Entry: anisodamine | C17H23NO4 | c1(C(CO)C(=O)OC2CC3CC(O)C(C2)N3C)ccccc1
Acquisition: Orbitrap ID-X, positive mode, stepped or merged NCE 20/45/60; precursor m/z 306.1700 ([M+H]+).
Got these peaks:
44.0493	3.4 <C2H6N+>
58.0649	10.6 <C3H8N+>
79.0540	12.1 <C6H7+>
81.0696	8.3 <C6H9+>
82.0648	7.8 <C5H8N+>
83.0489	4.6 <C5H7O+>
91.0540	19.3 <C7H7+>
94.0649	4.9 <C6H8N+>
97.0884	4.3 <C6H11N+>
103.0540	13.2 <C8H7+>
109.0646	3.6 <C7H9O+>
121.0646	6.8 <C8H9O+>
122.0962	17.6 <C8H12N+>
140.1068	90.4 <C8H14NO+>
158.1175	4.0 <C8H16NO2+>
306.1699	100.0 <C17H24NO4+>
